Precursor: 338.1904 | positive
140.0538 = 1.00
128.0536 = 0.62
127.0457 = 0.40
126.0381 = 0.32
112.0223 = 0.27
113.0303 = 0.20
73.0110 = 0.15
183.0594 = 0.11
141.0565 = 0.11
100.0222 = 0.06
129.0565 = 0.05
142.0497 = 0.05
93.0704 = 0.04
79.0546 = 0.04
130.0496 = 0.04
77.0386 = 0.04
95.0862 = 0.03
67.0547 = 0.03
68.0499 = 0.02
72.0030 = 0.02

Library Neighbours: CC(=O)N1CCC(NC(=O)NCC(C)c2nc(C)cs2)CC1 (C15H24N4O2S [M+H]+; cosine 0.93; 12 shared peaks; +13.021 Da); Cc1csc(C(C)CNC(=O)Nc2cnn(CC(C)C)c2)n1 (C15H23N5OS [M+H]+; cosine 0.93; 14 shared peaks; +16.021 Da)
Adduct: [M+H]+
Neutral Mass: 337.1824
Formula: C17H27N3O2S
Precursor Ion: C17H28N3O2S+
Fragments: 140.0538 C7H10NS+, 128.0536 C6H10NS+, 127.0457 C6H9NS+
Rdbe: 6
Smiles: Cc1csc(C(C)CNC(=O)NC2CCOC3(CCCC3)C2)n1
Name: 1-[2-(4-methyl-1,3-thiazol-2-yl)propyl]-3-{6-oxaspiro[4.5]decan-9-yl}urea
Instrument: Bruker timsTOF Pro 2
Collision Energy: 60 eV
Ccs: 187.2
